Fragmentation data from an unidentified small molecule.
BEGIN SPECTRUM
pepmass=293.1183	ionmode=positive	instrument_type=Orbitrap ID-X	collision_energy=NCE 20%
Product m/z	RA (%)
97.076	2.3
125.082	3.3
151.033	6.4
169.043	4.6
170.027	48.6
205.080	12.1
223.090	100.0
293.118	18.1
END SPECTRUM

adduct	[M+H]+
neutral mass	292.1106
fragments	223.090 C11H15N2OS+; 205.080 C11H13N2S+; 151.033 C7H7N2S+
formula	C12H16N6OS
smiles	C1CC1c1nc(C(=O)NC(c2nn[nH]n2)C(C)C)cs1
